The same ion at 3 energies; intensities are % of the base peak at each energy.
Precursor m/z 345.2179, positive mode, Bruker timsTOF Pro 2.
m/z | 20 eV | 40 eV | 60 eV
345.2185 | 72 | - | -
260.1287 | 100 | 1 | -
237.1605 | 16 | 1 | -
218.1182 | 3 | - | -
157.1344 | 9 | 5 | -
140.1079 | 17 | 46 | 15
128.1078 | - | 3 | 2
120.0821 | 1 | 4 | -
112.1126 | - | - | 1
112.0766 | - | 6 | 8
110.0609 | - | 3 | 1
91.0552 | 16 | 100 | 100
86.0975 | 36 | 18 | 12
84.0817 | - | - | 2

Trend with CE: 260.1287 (C15H18NO3+) dominant early, 91.0552 (C7H7+) dominant late.
ADDUCT	[M+H]+
FORMULA	C20H28N2O3
SMILES	O=C(NCCC(=O)N1CCCCC1)C1CC(OCc2ccccc2)C1
